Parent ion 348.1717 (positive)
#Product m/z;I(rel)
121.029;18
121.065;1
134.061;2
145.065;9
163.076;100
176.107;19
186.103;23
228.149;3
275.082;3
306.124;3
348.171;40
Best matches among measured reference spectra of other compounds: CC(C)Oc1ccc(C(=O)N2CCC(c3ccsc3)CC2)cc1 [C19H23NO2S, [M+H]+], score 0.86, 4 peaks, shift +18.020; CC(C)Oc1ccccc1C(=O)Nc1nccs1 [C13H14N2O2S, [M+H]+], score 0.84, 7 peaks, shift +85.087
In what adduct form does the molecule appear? [M+H]+
State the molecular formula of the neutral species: C21H21N3O2
What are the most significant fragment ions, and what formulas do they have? 306.124 C18H16N3O2+, 228.149 C14H18N3+, 186.103 C11H12N3+, 176.107 C11H14NO+, 163.076 C10H11O2+, 145.065 C10H9O+, 121.029 C7H5O2+
What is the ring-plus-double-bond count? 13
Top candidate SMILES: CC(C)Oc1ccccc1C(=O)N(C)c1ccc(-c2ccccc2)nn1
Instrument: Bruker timsTOF Pro 2
Collision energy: 20 eV
Collision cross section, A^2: 186.2
